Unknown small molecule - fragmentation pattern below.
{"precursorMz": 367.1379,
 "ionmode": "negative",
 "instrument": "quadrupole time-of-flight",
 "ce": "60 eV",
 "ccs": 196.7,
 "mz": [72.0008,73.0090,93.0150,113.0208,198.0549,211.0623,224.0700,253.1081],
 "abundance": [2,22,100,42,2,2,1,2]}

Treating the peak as [M-H]- leaves a neutral of 367.1379 + 1.0073 = 368.1452 Da.
formula_candidates=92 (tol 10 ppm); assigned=C20H18F2N4O; error=+0.8 ppm; rdbe=13
Given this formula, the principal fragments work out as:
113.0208 C6H3F2-, loss of C14H14N4O
93.0150 C6H2F-, loss of C14H15FN4O
Annotation: O=C(Nc1ccc(-c2nnc3n2CCCCC3)cc1)c1cc(F)cc(F)c1, C20H18F2N4O
